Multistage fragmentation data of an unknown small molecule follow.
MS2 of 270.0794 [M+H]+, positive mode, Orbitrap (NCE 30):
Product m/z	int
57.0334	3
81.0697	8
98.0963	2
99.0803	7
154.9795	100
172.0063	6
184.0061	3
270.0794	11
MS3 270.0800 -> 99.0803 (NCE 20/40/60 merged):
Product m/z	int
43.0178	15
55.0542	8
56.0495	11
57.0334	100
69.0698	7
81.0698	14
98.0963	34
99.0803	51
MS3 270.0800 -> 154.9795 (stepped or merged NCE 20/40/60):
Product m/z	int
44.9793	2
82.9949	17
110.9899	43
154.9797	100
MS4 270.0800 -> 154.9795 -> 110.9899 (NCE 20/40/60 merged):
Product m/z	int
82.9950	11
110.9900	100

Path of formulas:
C12H16NO4S+ -(C6H5NO3S)-> C6H11O+
C12H16NO4S+ -(C6H13NO)-> C6H3O3S+ -(CO2)-> C5H3OS+
1. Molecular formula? C12H15NO4S
2. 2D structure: O1CCCC(CNC(=O)c2ccc(C(=O)O)s2)C1
